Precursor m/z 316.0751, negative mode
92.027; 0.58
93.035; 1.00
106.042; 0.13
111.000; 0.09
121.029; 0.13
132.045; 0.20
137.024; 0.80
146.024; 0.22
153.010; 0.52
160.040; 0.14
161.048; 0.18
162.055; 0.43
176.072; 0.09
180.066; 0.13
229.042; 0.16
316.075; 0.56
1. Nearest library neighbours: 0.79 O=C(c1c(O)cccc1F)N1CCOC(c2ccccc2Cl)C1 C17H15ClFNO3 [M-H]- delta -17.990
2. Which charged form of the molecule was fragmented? [M-H]-
3. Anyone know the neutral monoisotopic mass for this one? 317.0819
4. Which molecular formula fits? C17H16ClNO3
5. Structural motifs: amide; phenol; benzene ring; morpholine; aryl chloride
6. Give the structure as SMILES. O=C(c1cccc(O)c1)N1CCOC(c2ccc(Cl)cc2)C1
7. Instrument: Bruker timsTOF Pro 2
8. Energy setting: 40 eV
9. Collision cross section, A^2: 177.4
